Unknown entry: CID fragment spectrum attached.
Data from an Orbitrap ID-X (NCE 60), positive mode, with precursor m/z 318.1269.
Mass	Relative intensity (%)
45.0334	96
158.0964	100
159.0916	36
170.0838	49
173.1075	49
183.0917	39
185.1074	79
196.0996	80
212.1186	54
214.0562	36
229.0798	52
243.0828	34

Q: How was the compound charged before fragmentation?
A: [M+H]+
Q: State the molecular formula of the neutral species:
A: C16H19N3O2S
Q: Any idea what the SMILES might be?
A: C1SCc2c1nn(-c1ccc(C)cc1C)c2NC(=O)COC
